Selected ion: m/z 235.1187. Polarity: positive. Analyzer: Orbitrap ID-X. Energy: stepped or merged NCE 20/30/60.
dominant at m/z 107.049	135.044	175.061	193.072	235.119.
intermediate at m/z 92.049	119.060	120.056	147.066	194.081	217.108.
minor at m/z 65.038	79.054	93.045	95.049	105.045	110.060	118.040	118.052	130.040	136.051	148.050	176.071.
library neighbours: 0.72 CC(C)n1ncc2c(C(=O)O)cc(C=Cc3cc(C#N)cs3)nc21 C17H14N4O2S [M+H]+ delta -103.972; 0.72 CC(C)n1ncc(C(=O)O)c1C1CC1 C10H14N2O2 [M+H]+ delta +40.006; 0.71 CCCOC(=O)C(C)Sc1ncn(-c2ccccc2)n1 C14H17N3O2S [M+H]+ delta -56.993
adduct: [M+NH4]+
neutral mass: 217.0851
formula: C11H11N3O2
fragments: 93.045 C5H5N2+
smiles: Cc1cc(C)n(-c2ccc(C(=O)O)cn2)n1
